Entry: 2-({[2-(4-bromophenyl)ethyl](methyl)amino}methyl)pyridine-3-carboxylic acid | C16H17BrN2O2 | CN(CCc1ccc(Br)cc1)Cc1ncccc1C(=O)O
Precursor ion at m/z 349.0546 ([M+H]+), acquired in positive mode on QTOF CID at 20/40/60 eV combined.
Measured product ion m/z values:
M/Z  INTENSITY  ion
349.0554  100  C16H18BrN2O2+
305.0655  7  C15H18BrN2+
226.0230  13  C10H13BrN+
182.9809  70  C8H8Br+
136.0397  12  C7H6NO2+
124.0403  2  C6H6NO2+
108.0450  5  C6H6NO+
104.0626  83  C8H8+
103.0550  13  C8H7+
94.0658  5  C6H8N+
80.0502  4  C5H6N+
78.0471  8  C6H6+
77.0394  3  C6H5+
CCS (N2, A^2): 166.5
